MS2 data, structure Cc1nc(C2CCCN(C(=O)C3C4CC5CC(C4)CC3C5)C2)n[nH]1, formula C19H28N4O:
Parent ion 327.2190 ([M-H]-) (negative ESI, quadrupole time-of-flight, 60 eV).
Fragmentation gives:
95.050 8 C6H7O-
96.057 38 C4H6N3-
108.057 9 C5H6N3-
163.098 6 C8H11N4-
165.115 100 C8H13N4-
Ion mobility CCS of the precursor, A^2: 184.7
